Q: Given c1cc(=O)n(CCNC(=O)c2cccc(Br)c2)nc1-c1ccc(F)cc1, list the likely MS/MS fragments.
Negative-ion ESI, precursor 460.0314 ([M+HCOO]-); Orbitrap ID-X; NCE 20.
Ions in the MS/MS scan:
44.998 51 / 189.046 100 / 197.955 11 / 414.026 24
